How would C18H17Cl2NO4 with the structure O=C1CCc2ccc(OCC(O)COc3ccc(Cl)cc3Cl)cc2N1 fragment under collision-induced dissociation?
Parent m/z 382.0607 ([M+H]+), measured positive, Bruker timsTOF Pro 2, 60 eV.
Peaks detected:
mass_to_charge: [106.066,110.061,118.066,120.081,122.061,130.066,132.082,134.061,135.069,146.061,147.068,148.076,163.063,174.092,176.071,190.087,204.103,220.098]
intensity: [120,126,162,113,230,91,191,411,372,191,300,246,935,842,999,288,223,115]
assignment: ["C7H8N+",null,"C8H8N+","C8H10N+","C7H8NO+","C9H8N+","C9H10N+","C8H8NO+","C8H9NO+","C9H8NO+","C9H9NO+","C9H10NO+","C9H9NO2+","C11H12NO+","C10H10NO2+","C11H12NO2+","C12H14NO2+","C12H14NO3+"]
